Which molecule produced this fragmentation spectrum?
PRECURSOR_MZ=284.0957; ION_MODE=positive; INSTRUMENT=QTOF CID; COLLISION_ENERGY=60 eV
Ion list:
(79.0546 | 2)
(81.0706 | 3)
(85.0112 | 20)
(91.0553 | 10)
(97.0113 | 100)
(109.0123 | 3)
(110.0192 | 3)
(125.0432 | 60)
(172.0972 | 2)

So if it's [M+H]+, the molecule itself is 284.0957 - 1.0073 = 283.0884 Da.
Accurate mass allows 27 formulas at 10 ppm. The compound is C13H17NO4S (+2.1 ppm, 6 rings plus double bonds).
Major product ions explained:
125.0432 C7H9S+, loss of C6H9NO4
110.0192 C6H6S+, loss of C7H12NO4
109.0123 C6H5S+, loss of C7H13NO4
85.0112 C4H5S+, loss of C9H13NO4
Proposed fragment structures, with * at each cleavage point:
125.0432 *C(C)(C)c1cccs1
85.0112 *c1cccs1
Compound: CC(C)(C(=O)N1CCOC(C(=O)O)C1)c1cccs1; Formula: C13H17NO4S
